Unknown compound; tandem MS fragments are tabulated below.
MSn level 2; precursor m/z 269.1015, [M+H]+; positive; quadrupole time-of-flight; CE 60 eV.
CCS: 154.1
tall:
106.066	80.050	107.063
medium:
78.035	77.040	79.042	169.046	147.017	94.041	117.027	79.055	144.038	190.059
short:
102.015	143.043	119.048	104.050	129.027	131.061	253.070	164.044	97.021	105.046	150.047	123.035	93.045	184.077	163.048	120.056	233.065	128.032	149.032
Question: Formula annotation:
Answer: C12H11F3N4
Question: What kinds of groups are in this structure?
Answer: aniline nitrogen, pyridine, pyrimidine, trifluoromethyl
Question: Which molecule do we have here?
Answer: N-[1-(pyridin-3-yl)ethyl]-4-(trifluoromethyl)pyrimidin-2-amine
Question: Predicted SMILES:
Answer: CC(Nc1nccc(C(F)(F)F)n1)c1cccnc1
